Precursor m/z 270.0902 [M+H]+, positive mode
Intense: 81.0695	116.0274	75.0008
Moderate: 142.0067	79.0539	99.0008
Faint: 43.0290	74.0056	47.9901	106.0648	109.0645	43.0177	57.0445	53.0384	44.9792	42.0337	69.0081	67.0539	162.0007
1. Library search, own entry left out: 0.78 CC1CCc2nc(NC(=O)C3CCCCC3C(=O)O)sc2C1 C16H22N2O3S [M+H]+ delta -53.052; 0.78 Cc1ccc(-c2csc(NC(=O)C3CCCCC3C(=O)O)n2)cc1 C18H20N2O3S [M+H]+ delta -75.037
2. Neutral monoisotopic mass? 269.0834
3. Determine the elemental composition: C11H15N3O3S
4. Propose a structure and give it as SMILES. Cc1nnc(NC(=O)C2CCCCC2C(=O)O)s1
5. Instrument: Orbitrap ID-X
6. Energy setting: NCE 60
